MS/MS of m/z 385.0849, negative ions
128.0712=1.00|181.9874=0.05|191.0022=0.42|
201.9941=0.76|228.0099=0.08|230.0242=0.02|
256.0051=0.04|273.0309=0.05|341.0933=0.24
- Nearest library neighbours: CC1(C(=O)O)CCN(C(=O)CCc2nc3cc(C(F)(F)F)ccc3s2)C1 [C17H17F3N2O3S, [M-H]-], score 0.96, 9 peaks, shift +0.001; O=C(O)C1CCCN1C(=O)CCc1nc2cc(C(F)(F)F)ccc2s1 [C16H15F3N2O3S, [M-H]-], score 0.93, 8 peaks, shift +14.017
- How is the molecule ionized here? [M-H]-
- State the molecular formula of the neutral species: C17H17F3N2O3S
- Any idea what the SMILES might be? O=C(O)C1CCCN(C(=O)CCc2nc3cc(C(F)(F)F)ccc3s2)C1
- So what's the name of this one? 1-{3-[5-(trifluoromethyl)-1,3-benzothiazol-2-yl]propanoyl}piperidine-3-carboxylic acid
- Which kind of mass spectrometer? Bruker timsTOF Pro 2
- Collision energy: 40 eV
- Collision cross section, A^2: 197.9
